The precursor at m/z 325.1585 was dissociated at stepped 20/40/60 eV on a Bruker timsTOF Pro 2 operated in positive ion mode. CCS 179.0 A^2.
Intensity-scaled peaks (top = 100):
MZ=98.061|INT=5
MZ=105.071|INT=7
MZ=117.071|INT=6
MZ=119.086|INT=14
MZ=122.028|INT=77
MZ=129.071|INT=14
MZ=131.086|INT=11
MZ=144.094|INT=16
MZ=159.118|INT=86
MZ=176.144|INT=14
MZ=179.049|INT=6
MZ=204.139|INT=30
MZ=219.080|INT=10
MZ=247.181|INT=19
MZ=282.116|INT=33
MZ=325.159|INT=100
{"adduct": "[M+H]+", "formula": "C16H24N2O3S", "smiles": "Cc1ccc(C2CCN(C(=O)CN(C)S(C)(=O)=O)C2)c(C)c1"}
